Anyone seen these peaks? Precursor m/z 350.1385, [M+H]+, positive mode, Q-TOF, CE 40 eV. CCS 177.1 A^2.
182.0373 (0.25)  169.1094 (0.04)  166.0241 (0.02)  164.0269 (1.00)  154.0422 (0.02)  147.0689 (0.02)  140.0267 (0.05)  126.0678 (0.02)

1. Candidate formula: C16H20ClN5O2
2. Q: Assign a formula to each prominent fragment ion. 182.0373 C9H9ClNO+; 164.0269 C9H7ClN+; 140.0267 C7H7ClN+
3. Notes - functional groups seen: amide; aniline nitrogen; benzene ring; morpholine; aryl chloride
4. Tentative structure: CCNc1ccc(Cl)cc1C(=O)N1CCOC(c2nc(C)n[nH]2)C1
